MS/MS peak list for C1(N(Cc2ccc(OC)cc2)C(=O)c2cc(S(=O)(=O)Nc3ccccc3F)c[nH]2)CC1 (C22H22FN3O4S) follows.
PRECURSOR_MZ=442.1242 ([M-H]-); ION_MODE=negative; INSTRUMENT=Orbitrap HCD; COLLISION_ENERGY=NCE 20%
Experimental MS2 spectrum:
strong (>30%): 269.129 [C16H17N2O2-] 442.124 [C22H21FN3O4S-]
weak (<5%): 265.008 332.084
